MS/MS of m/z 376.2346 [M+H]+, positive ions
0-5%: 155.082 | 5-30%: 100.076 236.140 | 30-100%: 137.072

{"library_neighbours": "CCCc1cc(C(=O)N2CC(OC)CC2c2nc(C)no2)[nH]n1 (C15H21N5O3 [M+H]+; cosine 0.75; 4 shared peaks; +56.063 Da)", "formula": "C19H29N5O3", "precursor_ion": "C19H30N5O3+", "rdbe": "8", "smiles": "COC1CC(c2nnc(C)o2)N(C(=O)c2cc(C(C)C)n(C(C)(C)C)n2)C1", "instrument": "Bruker timsTOF Pro 2", "collision_energy": "40 eV", "ccs": "192.4"}
